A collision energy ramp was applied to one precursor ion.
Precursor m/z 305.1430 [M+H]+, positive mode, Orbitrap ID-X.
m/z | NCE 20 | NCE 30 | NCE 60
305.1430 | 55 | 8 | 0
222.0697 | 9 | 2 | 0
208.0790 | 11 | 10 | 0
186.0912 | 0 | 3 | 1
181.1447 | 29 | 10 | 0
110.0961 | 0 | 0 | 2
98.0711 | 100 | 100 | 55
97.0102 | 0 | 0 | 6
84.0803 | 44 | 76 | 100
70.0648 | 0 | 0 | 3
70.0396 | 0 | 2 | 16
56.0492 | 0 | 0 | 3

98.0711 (C4H8N3+) is most intense at low collision energy but is overtaken by 84.0803 (C5H10N+) at high collision energy.
{"fragments": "208.0790 C11H14NOS+; 181.1447 C9H17N4+; 98.0711 C4H8N3+; 84.0803 C5H10N+; 70.0396 C2H4N3+", "formula": "C15H20N4OS", "smiles": "CCn1cnnc1C1CCCCN1C(=O)Cc1ccsc1", "name": "1-[2-(4-ETHYL-4H-1,2,4-TRIAZOL-3-YL)PIPERIDIN-1-YL]-2-(THIOPHEN-3-YL)ETHAN-1-ONE"}
